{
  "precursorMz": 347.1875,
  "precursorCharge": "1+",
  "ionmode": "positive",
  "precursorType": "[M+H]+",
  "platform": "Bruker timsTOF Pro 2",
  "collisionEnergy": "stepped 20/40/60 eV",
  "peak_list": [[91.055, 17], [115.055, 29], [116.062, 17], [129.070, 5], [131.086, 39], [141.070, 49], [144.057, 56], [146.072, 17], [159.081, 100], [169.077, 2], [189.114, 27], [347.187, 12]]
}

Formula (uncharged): C21H22N4O. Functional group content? amide, nitrile, benzene ring, pyridine, piperazine. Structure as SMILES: Cc1ccccc1C1CC1C(=O)N1CCN(c2ccc(C#N)cn2)CC1.
